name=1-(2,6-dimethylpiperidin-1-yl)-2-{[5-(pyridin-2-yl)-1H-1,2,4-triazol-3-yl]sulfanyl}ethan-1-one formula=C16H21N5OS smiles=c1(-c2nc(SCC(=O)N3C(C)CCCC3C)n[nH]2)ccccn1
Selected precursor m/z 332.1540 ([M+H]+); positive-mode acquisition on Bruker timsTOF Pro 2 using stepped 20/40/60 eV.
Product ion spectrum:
78.034   21
92.050   9
105.045   87
112.113   24
114.128   63
122.006   7
132.056   33
147.068   8
163.033   11
191.039   63
219.034   100
332.154   76
Collision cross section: 183.1
